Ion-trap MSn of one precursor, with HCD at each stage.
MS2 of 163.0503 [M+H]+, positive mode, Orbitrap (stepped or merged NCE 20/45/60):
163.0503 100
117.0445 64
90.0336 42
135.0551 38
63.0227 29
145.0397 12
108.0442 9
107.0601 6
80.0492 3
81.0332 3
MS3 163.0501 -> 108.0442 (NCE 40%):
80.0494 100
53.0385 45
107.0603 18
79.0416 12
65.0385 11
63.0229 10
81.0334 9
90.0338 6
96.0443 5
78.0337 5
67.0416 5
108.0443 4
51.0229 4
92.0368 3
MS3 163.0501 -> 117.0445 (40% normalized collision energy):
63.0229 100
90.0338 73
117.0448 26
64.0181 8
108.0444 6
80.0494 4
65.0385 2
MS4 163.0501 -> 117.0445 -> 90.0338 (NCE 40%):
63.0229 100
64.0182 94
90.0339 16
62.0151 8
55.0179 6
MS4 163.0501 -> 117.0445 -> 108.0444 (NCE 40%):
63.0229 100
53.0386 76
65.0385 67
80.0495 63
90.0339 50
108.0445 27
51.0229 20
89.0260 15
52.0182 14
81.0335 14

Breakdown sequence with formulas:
C8H7N2O2+ -(C2HNO)-> C6H6NO+
C8H7N2O2+ -(CH2O2)-> C7H5N2+ -(CHN)-> C6H4N+
formula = C8H6N2O2
smiles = O=C(O)c1cc2cccn2cn1
